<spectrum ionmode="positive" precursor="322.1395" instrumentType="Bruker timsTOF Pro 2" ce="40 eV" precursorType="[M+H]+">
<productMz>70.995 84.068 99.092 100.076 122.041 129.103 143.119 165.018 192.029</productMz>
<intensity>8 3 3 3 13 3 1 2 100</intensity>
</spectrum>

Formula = C16H20FN3OS
Precursor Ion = C16H21FN3OS+
Fragments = 192.029 C10H7FNS+, 129.103 C6H13N2O+, 100.076 C5H10NO+, 99.092 C5H11N2+
Rdbe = 8
Smiles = OCCN1CCN(Cc2csc(-c3ccccc3F)n2)CC1
Name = 2-(4-{[2-(2-fluorophenyl)-1,3-thiazol-4-yl]methyl}piperazin-1-yl)ethan-1-ol
